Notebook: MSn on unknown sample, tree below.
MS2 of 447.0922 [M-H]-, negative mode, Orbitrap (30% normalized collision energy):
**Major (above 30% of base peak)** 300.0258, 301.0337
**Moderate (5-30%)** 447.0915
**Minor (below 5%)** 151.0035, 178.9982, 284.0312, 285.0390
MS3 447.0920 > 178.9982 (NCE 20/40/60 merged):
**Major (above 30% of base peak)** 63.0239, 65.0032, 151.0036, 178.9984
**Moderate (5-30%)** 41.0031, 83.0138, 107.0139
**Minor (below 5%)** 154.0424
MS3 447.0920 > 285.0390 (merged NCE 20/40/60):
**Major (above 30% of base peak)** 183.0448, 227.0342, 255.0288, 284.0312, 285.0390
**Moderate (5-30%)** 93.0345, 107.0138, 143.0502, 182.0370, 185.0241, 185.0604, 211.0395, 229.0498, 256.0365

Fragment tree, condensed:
C21H19O11- -(C6H10O5)-> C15H9O6-
What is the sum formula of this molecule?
C21H20O11
How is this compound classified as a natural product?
Shikimates and Phenylpropanoids / Flavonoids
Structure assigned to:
quercitrin
Q: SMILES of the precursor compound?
CC1OC(Oc2c(-c3ccc(O)c(O)c3)oc3cc(O)cc(O)c3c2=O)C(O)C(O)C1O
What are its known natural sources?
Hypericum perforatum, Malus pumila, Malus domestica and others
